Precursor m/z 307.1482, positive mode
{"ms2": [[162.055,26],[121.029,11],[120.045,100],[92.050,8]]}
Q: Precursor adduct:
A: [M+H]+
Q: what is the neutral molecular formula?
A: C16H22N2O2S
Q: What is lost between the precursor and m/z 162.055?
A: C7H15NS
Q: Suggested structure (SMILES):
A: CCSC1CCCC1NC(=O)c1ccc(NC(C)=O)cc1
Q: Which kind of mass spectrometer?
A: Bruker timsTOF Pro 2
Q: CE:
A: 40 eV
Q: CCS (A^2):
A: 178.1
